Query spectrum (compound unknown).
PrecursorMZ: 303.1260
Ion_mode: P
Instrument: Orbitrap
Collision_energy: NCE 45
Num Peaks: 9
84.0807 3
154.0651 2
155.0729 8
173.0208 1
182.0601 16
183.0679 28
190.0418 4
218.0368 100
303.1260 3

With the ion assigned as [M+H]+, the free molecule has mass 303.1260 - 1.0073 = 302.1187.
Of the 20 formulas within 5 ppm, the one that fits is C17H19ClN2O (+0.4 ppm, RDBE 9).
Fragment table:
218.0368 C12H9ClNO+, loss of piperidine (C5H11N)
190.0418 C11H9ClN+, loss of C6H11NO
182.0601 C12H8NO+, loss of C5H12ClN
155.0729 C11H9N+, loss of C6H11ClNO
84.0807 C5H10N+, loss of C12H10ClNO; tetrahydropyridinium (piperidine type)
Best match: 2-(2-chlorophenoxy)-3-(1-piperidinylmethyl)pyridine (C17H19ClN2O), SMILES Clc1ccccc1Oc1ncccc1CN1CCCCC1
